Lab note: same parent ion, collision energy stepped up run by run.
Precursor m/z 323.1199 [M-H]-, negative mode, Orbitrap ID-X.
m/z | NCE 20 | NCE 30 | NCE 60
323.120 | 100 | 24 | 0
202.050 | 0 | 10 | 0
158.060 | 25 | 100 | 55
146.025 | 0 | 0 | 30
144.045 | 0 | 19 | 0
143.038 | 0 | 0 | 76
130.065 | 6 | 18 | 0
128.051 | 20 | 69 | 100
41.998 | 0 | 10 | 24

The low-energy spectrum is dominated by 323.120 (C19H16FN2O2-), the high-energy spectrum by 128.051 (C9H6N-).
{"formula": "C19H17FN2O2", "smiles": "COc1ccc2nccc(C(=O)NCCc3ccc(F)cc3)c2c1"}
